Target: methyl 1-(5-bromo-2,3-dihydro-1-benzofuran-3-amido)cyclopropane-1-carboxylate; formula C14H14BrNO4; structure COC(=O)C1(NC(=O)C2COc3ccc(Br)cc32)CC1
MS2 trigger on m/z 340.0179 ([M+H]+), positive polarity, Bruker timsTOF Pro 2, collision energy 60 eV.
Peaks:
ions = [
    (89.0390,8,"C7H5+"),
    (90.0465,12,"C7H6+"),
    (118.0417,100,"C8H6O+"),
    (168.9649,9,"C7H6Br+"),
    (196.9604,2,"C8H6BrO+")
]
